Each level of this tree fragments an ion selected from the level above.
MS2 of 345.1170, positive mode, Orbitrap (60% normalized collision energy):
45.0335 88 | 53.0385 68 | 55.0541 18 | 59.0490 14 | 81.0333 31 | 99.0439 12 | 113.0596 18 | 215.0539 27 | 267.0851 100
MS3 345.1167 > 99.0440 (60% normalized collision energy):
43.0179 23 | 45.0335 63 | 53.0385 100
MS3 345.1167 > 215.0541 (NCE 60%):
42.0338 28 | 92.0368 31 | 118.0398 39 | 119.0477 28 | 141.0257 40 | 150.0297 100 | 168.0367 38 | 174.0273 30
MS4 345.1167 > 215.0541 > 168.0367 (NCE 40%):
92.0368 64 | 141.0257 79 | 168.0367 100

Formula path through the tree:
C14H16F3N4O3+ -(C9H9F3N4O)-> C5H7O2+
C14H16F3N4O3+ -(C6H10O3)-> C8H6F3N4+ -(CH2FN)-> C7H4F2N3+
Q: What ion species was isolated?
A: [M+H]+
Q: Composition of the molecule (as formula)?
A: C14H15F3N4O3
Q: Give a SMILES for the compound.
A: COCC1(C(=O)O)CCN(c2nccn3nc(C(F)(F)F)cc23)C1
